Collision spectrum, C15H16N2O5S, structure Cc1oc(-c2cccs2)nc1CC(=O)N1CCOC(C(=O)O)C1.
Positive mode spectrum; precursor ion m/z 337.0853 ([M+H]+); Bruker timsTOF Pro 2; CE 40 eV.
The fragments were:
{"ions": [[86.0614,8,"C4H8NO+"],[110.0069,23],[110.9910,9],[130.0510,7,"C5H8NO3+"],[136.0878,5],[178.0326,100,"C9H8NOS+"],[206.0281,13,"C10H8NO2S+"]]}
CCS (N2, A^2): 174.8
